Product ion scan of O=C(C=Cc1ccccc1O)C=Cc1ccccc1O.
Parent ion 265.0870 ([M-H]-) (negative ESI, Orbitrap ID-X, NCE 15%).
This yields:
strong (>30%): 119.050
medium (5-30%): 265.086 159.045 145.029
weak (<5%): 93.034
